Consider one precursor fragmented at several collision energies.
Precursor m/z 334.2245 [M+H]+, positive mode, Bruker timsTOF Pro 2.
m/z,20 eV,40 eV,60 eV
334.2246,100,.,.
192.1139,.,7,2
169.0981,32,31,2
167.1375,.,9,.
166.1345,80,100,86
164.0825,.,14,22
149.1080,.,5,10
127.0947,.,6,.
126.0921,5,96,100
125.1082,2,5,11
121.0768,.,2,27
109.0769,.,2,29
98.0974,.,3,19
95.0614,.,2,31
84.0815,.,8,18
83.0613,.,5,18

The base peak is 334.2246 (C17H28N5O2+) when the collision energy is low and 126.0921 (C7H12NO+) when it is high.
Identify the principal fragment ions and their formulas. 169.0981 C8H13N2O2+; 166.1345 C9H16N3+; 164.0825 C8H10N3O+; 149.1080 C9H13N2+; 126.0921 C7H12NO+; 125.1082 C7H13N2+; 121.0768 C7H9N2+; 109.0769 C6H9N2+. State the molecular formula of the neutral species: C17H27N5O2. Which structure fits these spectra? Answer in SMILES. CC(CN1CCCC1=O)NC(=O)N1CCC(c2cncn2C)CC1. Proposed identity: 4-(1-methyl-1H-imidazol-5-yl)-N-[1-(2-oxopyrrolidin-1-yl)propan-2-yl]piperidine-1-carboxamide.
